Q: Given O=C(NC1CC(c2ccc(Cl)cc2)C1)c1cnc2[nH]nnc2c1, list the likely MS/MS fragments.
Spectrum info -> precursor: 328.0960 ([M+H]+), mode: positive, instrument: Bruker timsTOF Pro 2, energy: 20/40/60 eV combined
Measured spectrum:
328.0964 , 100
149.0464 , 33
180.0577 , 10
190.0730 , 10
129.0704 , 9
161.0464 , 7
125.0154 , 7
130.0784 , 6
Collision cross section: 192.9
